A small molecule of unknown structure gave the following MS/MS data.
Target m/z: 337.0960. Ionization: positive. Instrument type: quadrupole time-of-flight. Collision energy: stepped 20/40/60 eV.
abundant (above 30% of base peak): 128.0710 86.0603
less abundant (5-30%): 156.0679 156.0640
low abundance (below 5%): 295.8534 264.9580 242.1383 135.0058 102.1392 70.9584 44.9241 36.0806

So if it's [M+H-NH3]+, the molecule itself is 337.0960 + 16.0193 = 353.1153 Da.
Elemental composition C16H20ClN3O4 (+2.9 ppm, RDBE 8), picked from 82 formulas within 10 ppm.
So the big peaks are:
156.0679 C10H8N2+, loss of C6H10ClO4
156.0640 C7H10NO3+, loss of C9H8ClNO
128.0710 C6H10NO2+, loss of C10H8ClNO2
86.0603 C4H8NO+, loss of C12H10ClNO3
Possible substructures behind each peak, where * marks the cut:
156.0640 *C(=O)C1CC(O)CN1C(C)=O
128.0710 *C1CC(O)CN1C(C)=O
86.0603 *C1CC(O)CN1*
Identified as 2-{[(2R,4S)-1-acetyl-4-hydroxypyrrolidin-2-yl]formamido}-2-(3-chlorophenyl)propanamide (C16H20ClN3O4); SMILES: CC(=O)N1CC(O)CC1C(=O)NC(C)(C(N)=O)c1cccc(Cl)c1
